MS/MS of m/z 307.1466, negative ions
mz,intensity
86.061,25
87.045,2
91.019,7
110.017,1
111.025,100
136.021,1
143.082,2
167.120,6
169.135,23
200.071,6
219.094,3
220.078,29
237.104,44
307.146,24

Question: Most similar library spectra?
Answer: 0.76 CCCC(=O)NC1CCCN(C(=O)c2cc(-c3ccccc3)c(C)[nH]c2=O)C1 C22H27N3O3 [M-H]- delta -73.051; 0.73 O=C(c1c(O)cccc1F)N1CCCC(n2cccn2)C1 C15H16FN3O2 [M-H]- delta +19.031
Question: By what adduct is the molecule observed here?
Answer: [M-H]-
Question: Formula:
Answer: C16H21FN2O3
Question: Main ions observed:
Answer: 237.104 C12H14FN2O2-; 220.078 C12H11FNO2-; 200.071 C12H10NO2-; 169.135 C9H17N2O-; 167.120 C9H15N2O-; 111.025 C6H4FO-; 91.019 C6H3O-; 86.061 C4H8NO-
Question: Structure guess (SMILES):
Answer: CC(C)C(=O)NC1CCCN(C(=O)c2c(O)cccc2F)C1
Question: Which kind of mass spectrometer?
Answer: Bruker timsTOF Pro 2
Question: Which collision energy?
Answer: 40 eV
Question: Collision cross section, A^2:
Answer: 170.2
